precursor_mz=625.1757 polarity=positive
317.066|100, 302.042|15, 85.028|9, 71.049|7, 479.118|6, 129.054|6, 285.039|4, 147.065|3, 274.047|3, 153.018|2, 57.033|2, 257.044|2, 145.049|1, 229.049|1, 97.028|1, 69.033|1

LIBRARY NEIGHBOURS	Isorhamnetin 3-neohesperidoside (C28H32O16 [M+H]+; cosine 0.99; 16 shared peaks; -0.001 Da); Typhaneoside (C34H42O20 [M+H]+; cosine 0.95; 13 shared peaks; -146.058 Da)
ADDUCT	[M+H]+
CANDIDATE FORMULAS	C23H38Cl2F3N4O4PS (+0.6 ppm), C28H32O16 (-1.0 ppm), C40H29ClO5 (-3.1 ppm); 533 CHNOPSFCl formulas within 5 ppm
FORMULA	C28H32O16
PRECURSOR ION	C28H33O16+
NEUTRAL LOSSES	C6H10O4 (an anhydro-deoxyhexose) to 479.118
DIAGNOSTIC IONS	153.018 = flavonoid A-ring RDA ion (1,3A+)
RDBE	13
CLASS	Flavonoids / Flavonoid glycosides
NP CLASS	Shikimates and Phenylpropanoids / Flavonoids / Flavonols
GROUPS	phenol; alcohol; methoxy; glycoside; benzene ring
SMILES	COc1cc(-c2oc3cc(O)cc(O)c3c(=O)c2OC2OC(COC3OC(C)C(O)C(O)C3O)C(O)C(O)C2O)ccc1O
REPORTED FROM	Calendula officinalis, Ginkgo biloba, Artemisia capillaris, Nitraria retusa and 43 more
INSTRUMENT	Orbitrap ID-X
COLLISION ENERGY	stepped or merged NCE 15/20/60
